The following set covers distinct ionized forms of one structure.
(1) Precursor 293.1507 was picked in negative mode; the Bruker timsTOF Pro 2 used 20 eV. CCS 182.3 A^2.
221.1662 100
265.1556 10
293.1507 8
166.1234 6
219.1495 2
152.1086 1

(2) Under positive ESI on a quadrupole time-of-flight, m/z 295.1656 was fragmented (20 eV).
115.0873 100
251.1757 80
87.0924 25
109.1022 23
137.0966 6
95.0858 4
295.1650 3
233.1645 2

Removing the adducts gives 294.1580 from 293.1507 as [M-H]-; 294.1583 from 295.1656 as [M+H]+.
Assigned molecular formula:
C15H22N2O4
Fragmentation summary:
from the [M-H]- precursor, 265.1556 C14H21N2O3-; 221.1662 C13H21N2O-; 166.1234 C10H16NO-
Enter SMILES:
O=C(O)C(=O)N1CCN(C(=O)CC2CC3CCC2C3)CC1
What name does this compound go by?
2-[4-(2-{bicyclo[2.2.1]heptan-2-yl}acetyl)piperazin-1-yl]-2-oxoacetic acid
